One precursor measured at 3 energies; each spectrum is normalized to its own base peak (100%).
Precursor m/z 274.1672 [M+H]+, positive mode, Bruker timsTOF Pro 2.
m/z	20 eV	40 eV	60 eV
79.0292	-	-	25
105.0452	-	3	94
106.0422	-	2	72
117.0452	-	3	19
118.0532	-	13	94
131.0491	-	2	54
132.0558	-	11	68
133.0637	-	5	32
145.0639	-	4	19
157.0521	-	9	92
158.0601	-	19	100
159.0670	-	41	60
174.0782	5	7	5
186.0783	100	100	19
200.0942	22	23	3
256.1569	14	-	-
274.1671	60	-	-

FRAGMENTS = 256.1569 C14H18N5+, 200.0942 C10H10N5+, 186.0783 C9H8N5+, 159.0670 C8H7N4+, 157.0521 C8H5N4+, 106.0422 C5H4N3+, 79.0292 C4H3N2+
FORMULA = C14H19N5O
SMILES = CC(C)(C)C(O)CNc1nccc(-c2cnccn2)n1
